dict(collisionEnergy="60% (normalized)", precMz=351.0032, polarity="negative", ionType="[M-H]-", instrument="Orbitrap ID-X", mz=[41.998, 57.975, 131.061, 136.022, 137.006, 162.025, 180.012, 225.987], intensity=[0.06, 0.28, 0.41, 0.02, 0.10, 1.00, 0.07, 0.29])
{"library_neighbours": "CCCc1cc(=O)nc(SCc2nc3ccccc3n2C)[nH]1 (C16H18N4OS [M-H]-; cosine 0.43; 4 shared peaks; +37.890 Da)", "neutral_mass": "352.0107", "candidate_formulas": "C15H13ClN2O2S2 (-0.6 ppm), C14H5N6O4P (-1.5 ppm), C8H10ClF4N4O3P (-3.0 ppm), C8H11Cl2N8O2P (-4.2 ppm), C10H14Cl2F3N2O2P (-4.9 ppm); 78 CHNOPSFCl formulas within 5 ppm", "formula": "C15H13ClN2O2S2", "fragments": "180.012 C8H6NO2S-, 57.975 CNS-", "groups": "aniline nitrogen; sulfonamide; thioether; benzene ring; aryl chloride", "smiles": "c12ccc(C)cc1NC(SCc1ccccc1Cl)=NS2(=O)=O"}
